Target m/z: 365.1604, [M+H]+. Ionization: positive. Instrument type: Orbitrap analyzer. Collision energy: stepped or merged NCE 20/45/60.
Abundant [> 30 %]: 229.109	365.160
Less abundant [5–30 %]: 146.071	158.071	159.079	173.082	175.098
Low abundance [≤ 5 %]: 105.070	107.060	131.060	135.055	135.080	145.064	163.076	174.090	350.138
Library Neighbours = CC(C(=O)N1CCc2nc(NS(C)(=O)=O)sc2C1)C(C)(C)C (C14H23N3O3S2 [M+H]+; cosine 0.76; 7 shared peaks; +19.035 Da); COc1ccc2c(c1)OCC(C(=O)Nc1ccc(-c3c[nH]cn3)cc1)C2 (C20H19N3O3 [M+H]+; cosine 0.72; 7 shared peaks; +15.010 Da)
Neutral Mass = 364.1535
Formula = C20H20N4O3
Fragments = 229.109 C12H13N4O+; 175.098 C9H11N4+; 173.082 C9H9N4+; 159.079 C9H9N3+; 158.071 C9H8N3+
Smiles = COc1ccc2c(c1)CC(C(=O)NCc1ccnc(-n3ccnc3)c1)CO2
